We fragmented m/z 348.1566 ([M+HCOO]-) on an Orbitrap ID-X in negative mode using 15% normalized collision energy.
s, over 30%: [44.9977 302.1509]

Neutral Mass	303.1583
Candidate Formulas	C16H21N3O3 (+0.3 ppm), C14H23F2N3S (+1.1 ppm), C9H21N9OS (-1.9 ppm), C11H24F3N3OS (-2.7 ppm); 11 CHNOPSFCl formulas within 5 ppm
Formula	C16H21N3O3
Fragments	302.1509 C16H20N3O3-
Neutral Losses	CH2O2 (formic acid from the adduct) to 302.1509
Smiles	CCc1cccc2c1OCCC2NC(=O)N1CCNC(=O)C1
